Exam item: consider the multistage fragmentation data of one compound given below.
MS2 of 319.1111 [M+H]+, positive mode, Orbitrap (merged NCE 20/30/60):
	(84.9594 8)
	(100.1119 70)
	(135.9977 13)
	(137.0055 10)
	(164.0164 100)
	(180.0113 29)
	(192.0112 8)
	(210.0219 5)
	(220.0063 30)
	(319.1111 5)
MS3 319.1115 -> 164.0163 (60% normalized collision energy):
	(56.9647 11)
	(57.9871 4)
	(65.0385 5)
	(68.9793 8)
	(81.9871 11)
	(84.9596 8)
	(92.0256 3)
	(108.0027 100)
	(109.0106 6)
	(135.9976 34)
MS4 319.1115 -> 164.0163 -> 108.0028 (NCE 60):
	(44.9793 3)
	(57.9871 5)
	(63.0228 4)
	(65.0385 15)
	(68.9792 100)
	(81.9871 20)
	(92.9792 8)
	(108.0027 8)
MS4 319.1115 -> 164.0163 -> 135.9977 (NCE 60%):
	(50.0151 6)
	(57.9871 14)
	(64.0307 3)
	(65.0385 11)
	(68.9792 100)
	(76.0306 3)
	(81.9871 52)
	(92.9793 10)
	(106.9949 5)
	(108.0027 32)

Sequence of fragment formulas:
C16H19N2O3S+ -(C8H13NO2)-> C8H6NOS+ -(CH2N)-> C7H4OS+
Predicted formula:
C16H18N2O3S
What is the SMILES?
CC1CCCCN1C(=O)Cn1c(=O)sc2ccccc2c1=O
